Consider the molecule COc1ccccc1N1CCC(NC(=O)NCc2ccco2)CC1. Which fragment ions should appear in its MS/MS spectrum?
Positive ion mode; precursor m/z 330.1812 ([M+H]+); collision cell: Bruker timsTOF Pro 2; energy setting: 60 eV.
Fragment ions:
```text
#1 ion at 77.0394, 13
#2 ion at 81.0342, 33
#3 ion at 91.0545, 10
#4 ion at 106.0651, 17
#5 ion at 107.0495, 6
#6 ion at 118.0658, 7
#7 ion at 119.0376, 7
#8 ion at 120.0451, 100
#9 ion at 121.0526, 83
#10 ion at 130.0661, 18
#11 ion at 131.0735, 7
#12 ion at 133.0529, 16
#13 ion at 134.0606, 53
#14 ion at 136.0762, 40
#15 ion at 146.0607, 17
#16 ion at 147.0683, 19
#17 ion at 148.0757, 10
#18 ion at 160.0767, 14
#19 ion at 162.0923, 18
#20 ion at 174.0923, 46
```
Ion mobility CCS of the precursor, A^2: 178.1
